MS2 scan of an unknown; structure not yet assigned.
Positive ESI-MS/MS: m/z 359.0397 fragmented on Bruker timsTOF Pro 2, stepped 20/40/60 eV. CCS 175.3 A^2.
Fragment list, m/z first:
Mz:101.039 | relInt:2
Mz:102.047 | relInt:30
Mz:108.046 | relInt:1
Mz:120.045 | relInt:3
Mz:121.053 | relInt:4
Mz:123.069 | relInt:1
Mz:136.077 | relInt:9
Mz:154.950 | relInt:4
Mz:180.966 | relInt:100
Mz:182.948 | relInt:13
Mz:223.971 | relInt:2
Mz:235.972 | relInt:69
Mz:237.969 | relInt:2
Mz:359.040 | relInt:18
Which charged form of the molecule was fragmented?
[M+H]+
Write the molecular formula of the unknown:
C17H15BrN2O2
SMILES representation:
COc1ccccc1NCc1ncc(-c2ccccc2Br)o1
